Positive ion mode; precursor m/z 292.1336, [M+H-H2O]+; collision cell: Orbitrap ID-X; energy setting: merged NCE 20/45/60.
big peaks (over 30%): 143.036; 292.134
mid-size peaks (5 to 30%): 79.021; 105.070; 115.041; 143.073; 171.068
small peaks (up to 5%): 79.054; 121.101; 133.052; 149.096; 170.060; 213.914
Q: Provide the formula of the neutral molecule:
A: C19H19NO3
Q: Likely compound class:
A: Indoles and derivatives / Indolecarboxylic acids and derivatives
Q: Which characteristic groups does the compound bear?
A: carboxylic acid, benzene ring, indole
Q: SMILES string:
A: c1ccc2c(c1)c(C(=O)O)cn2CCOc1cc(C)ccc1C
